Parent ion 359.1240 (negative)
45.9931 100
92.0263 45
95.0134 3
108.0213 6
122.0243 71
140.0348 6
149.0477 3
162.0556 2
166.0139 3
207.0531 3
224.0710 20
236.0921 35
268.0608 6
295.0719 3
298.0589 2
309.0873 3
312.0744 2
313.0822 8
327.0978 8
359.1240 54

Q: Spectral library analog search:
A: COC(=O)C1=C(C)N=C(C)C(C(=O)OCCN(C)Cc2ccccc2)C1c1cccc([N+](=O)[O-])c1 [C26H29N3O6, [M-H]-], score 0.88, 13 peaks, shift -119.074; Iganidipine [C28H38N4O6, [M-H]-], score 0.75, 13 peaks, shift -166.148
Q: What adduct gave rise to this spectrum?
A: [M-H]-
Q: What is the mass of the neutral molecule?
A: 360.1321
Q: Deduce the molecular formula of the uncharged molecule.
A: C18H20N2O6
Q: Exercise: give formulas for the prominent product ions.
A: 122.0243 C6H4NO2-, 92.0263 C6H4O-, 45.9931 NO2-
Q: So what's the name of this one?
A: nitrendipine
Q: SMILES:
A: CCOC(=O)C1=C(C)NC(C)=C(C(=O)OC)C1c1cccc([N+](=O)[O-])c1
Q: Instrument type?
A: Orbitrap ID-X, MSn scans merged into one pseudo-MS2
Q: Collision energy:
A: merged NCE 20/30/40/60
